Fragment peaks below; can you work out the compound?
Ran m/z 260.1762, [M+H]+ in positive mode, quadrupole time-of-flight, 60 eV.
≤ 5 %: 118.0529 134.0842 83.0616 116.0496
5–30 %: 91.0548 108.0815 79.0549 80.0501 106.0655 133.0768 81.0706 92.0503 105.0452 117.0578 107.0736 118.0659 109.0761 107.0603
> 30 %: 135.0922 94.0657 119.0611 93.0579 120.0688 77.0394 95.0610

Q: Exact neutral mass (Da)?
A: 259.1685
Q: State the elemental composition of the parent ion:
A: C15H22N3O+
Q: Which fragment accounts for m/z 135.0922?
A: C8H11N2+
Q: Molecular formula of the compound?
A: C15H21N3O
Q: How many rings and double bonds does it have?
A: 7
Q: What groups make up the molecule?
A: amide, pyrazole
Q: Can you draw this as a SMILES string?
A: Cn1ncc2c1CCCC2NC(=O)C1CC=CCC1
